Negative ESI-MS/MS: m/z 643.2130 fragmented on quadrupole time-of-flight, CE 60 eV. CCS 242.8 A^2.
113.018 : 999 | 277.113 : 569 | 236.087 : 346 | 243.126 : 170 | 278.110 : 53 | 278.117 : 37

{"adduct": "[2M-H]-", "formula": "C14H18N4O3S", "precursor_ion": "C28H35N8O6S2-", "groups": "carboxylic acid, amide, pyrazole, thiazole", "smiles": "Cc1nn(C)c(C)c1C(C)C(=O)NCc1nc(C(=O)O)cs1"}
